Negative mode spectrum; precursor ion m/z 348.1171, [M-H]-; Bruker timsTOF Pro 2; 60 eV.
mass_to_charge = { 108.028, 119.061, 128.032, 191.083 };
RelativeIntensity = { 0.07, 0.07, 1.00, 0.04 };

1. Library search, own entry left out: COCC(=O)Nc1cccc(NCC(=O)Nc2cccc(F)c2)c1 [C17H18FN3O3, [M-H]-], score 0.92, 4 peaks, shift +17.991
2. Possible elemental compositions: C18H21FNO3P (+0.2 ppm), C17H17F2N3O3 (+1.7 ppm), C14H24ClF4NS (-3.0 ppm), C10H20FN9S2 (-6.7 ppm), C11H26Cl2FN5S (-7.5 ppm); 78 CHNOPSFCl formulas within 10 ppm
3. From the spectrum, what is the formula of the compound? C17H17F2N3O3
4. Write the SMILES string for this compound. c1cc(NCC(=O)Nc2ccc(F)c(F)c2)cc(NC(=O)COC)c1
